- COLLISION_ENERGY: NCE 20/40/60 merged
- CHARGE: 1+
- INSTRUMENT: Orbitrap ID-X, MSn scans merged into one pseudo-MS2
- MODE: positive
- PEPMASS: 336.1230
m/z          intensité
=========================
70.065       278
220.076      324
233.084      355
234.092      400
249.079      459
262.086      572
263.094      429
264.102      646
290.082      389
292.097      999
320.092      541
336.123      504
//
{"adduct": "[M]+", "formula": "C20H18NO4+", "fragments": "320.092 C19H14NO4+, 292.097 C18H14NO3+, 290.082 C18H12NO3+, 264.102 C17H14NO2+, 263.094 C17H13NO2+, 262.086 C17H12NO2+, 249.079 C16H11NO2+, 234.092 C16H12NO+", "class": "Alkaloids and derivatives > Protoberberine alkaloids and derivatives", "np_class": "Alkaloids / Tyrosine alkaloids", "smiles": "COc1cc2c(cc1OC)-c1cc3ccc4c(c3c[n+]1CC2)OCO4", "name": "Epiberberine", "main_family": "Ranunculaceae"}
